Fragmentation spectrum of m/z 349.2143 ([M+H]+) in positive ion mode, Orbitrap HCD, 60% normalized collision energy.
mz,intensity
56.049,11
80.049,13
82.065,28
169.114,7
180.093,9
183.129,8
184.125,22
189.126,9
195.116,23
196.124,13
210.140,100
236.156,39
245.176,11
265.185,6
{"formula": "C17H25FN6O", "groups": "tertiary amine, piperazine, pyrimidine, aryl fluoride", "smiles": "Cc1nc(CN2CCN(c3nc(C(C)(C)C)nc(C)c3F)CC2)no1"}
